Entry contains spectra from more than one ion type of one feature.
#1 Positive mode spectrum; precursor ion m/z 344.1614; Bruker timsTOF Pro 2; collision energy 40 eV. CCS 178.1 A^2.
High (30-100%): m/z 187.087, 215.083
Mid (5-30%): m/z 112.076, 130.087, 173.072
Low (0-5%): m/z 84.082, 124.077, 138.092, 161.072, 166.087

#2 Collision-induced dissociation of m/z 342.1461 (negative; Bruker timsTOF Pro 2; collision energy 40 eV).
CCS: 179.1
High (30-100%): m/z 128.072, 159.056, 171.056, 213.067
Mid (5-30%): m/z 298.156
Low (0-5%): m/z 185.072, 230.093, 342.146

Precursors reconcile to 343.1541 from 344.1614 as [M+H]+; 343.1534 from 342.1461 as [M-H]-.
- Which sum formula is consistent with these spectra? C18H21N3O4
- Fragment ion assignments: from the [M+H]+ precursor, 215.083 C12H11N2O2+; 187.087 C11H11N2O+; 173.072 C10H9N2O+; 130.087 C6H12NO2+; 112.076 C6H10NO+
- Structure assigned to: 1-[4-(4-oxo-3,4-dihydroquinazolin-2-yl)butanoyl]piperidine-3-carboxylic acid
- Output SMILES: C(CCC(=O)N1CCCC(C(=O)O)C1)c1nc2ccccc2c(=O)[nH]1
